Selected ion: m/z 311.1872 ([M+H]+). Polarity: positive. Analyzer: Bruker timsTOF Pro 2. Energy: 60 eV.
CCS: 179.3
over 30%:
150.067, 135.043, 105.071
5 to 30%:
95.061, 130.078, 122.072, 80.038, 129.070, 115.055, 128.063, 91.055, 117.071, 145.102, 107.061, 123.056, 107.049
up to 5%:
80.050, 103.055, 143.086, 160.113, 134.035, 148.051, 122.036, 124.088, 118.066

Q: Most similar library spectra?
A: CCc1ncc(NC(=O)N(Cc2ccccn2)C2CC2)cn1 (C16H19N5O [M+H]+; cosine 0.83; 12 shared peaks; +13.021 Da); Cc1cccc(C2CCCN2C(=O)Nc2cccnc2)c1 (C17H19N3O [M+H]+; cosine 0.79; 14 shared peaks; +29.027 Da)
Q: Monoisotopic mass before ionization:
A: 310.1794
Q: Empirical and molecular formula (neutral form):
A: C18H22N4O
Q: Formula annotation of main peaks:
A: 150.067 C7H8N3O+; 135.043 C6H5N3O+; 105.071 C8H9+
Q: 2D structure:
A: CCc1ncc(NC(=O)N2CCCC2c2cccc(C)c2)cn1
